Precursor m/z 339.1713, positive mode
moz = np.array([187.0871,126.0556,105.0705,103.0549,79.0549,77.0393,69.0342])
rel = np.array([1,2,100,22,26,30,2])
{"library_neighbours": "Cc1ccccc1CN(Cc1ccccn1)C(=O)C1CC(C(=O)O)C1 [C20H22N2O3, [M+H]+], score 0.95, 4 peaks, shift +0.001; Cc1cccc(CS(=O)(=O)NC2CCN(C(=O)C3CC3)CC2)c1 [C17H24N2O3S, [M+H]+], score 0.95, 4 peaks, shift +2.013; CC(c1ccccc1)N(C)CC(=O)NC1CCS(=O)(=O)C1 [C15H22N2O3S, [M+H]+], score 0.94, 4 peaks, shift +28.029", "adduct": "[M+H]+", "candidate_formulas": "C20H22N2O3 (+2.9 ppm), C12H23F5N2O3 (+3.4 ppm), C11H27N6O2PS (-4.0 ppm); 45 CHNOPSFCl formulas within 10 ppm", "formula": "C20H22N2O3", "precursor_ion": "C20H23N2O3+", "fragments": "105.0705 C8H9+; 79.0549 C6H7+; 77.0393 C6H5+", "diagnostic_ions": "77.0393 = phenyl", "smiles": "CNC(=O)C1(C(=O)Nc2cccc(OCc3cccc(C)c3)c2)CC1", "instrument": "Bruker timsTOF Pro 2", "collision_energy": "60 eV", "ccs": "187.3"}
